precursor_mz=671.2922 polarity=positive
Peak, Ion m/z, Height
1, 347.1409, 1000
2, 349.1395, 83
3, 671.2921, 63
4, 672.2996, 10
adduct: [2M+Na]+
neutral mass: 324.1508
formula: C16H24N2O3S
rdbe: 6
instrument: Bruker timsTOF Pro 2
collision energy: 20 eV
ccs: 260.7
